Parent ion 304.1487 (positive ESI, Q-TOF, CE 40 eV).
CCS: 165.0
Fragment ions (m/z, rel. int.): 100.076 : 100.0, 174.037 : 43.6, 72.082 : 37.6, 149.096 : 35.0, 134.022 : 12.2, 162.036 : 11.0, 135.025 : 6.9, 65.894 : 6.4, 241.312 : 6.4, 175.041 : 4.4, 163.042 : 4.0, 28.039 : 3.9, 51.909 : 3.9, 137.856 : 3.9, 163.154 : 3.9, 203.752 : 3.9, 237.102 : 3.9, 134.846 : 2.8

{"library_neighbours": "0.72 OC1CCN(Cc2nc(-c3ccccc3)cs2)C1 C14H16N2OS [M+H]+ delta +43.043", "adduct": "[M+H]+", "candidate_formulas": "C11H16F3N7 (-1.7 ppm), C16H21N3OS (+2.9 ppm), C21H18FN (-3.0 ppm), C10H21ClF3N5 (-7.7 ppm), C13H25N3OS2 (-8.2 ppm); 29 CHNOPSFCl formulas within 10 ppm", "formula": "C16H21N3OS", "diagnostic_ions": "100.076 = methylene-morpholinium", "groups": "secondary amine; tertiary amine; benzene ring; morpholine; thiazole", "smiles": "CN1CCOC(CNCc2nc(-c3ccccc3)cs2)C1", "name": "[(4-methylmorpholin-2-yl)methyl][(4-phenyl-1,3-thiazol-2-yl)methyl]amine"}
